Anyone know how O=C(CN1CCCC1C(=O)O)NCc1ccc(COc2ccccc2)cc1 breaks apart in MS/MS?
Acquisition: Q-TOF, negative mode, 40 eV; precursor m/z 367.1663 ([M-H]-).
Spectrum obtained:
93.035|100%
112.040|4%
114.056|5%
118.066|17%
126.056|19%
201.104|4%
229.135|14%
274.132|7%
